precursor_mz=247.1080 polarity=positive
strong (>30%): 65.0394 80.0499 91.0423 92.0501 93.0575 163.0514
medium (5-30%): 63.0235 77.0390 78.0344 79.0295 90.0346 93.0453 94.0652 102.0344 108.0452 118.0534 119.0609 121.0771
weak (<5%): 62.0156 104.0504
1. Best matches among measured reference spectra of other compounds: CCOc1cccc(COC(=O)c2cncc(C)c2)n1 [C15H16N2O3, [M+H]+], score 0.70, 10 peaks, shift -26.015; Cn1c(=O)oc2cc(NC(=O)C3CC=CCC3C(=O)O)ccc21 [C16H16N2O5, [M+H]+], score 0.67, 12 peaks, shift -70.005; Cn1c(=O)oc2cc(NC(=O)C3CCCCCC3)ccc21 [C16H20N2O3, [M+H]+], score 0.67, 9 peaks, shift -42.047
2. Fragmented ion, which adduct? [M+H]+
3. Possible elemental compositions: C13H14N2O3 (+1.1 ppm), C8H17F3N2OS (-2.6 ppm), C11H19O4P (-5.6 ppm); 16 CHNOPSFCl formulas within 10 ppm
4. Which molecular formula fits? C13H14N2O3
5. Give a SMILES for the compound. C=CCCC(=O)Nc1ccc2c(c1)oc(=O)n2C
6. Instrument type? Bruker timsTOF Pro 2
7. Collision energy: 60 eV
8. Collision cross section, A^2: 158.4
